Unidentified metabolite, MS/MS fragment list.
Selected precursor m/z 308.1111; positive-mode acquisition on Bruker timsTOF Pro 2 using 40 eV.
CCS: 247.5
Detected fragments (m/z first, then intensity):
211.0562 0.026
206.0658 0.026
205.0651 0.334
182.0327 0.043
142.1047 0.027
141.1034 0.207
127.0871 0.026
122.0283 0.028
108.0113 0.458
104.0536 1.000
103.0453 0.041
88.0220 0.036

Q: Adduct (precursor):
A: [M+H]+
Q: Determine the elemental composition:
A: C11H21N3O3S2
Q: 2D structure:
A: C=C(C)CNC(=O)NCCS(=O)(=O)N1CCSCC1
